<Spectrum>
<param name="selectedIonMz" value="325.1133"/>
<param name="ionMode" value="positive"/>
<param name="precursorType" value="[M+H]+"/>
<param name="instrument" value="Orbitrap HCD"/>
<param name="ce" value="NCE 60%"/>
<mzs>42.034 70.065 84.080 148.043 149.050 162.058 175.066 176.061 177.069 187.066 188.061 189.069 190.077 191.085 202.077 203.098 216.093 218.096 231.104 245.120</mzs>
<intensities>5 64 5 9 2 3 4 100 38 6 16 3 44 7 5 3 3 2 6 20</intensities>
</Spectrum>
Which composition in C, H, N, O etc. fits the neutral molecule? C14H17FN4O2S. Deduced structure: CN(C1CCN(c2ncnc3ccc(F)cc23)C1)S(C)(=O)=O.
